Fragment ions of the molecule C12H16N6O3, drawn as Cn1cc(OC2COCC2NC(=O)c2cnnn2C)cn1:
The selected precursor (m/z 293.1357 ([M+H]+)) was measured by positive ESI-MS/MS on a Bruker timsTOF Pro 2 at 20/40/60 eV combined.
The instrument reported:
82.0293 15 C4H4NO+
83.0484 8
84.0561 5 C3H6N3+
99.0559 14 C4H7N2O+
110.0722 40 C5H8N3+
111.0559 10 C5H7N2O+
111.0792 24
124.0521 5 C5H6N3O+
125.0589 6
125.0715 4 C6H9N2O+
127.0620 5 C4H7N4O+
137.0714 6 C7H9N2O+
139.0872 5 C7H11N2O+
141.0906 7
149.0716 5 C8H9N2O+
151.0871 5 C8H11N2O+
167.0826 22 C8H11N2O2+
184.1085 6 C8H14N3O2+
210.0880 20 C9H12N3O3+
293.1366 100 C12H17N6O3+
CCS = 166.4
